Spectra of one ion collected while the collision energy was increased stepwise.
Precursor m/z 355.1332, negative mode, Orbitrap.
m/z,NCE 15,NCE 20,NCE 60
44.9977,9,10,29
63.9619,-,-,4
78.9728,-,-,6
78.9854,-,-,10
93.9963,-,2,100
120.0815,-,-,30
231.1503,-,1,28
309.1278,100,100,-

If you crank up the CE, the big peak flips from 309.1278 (C15H21N2O3S-) to 93.9963 (CH4NO2S-).
Q: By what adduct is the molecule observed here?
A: [M+HCOO]-
Q: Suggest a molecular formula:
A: C15H22N2O3S
Q: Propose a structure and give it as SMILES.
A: Cc1cc(C)cc(NC(=O)C2CCN(S(C)(=O)=O)CC2)c1
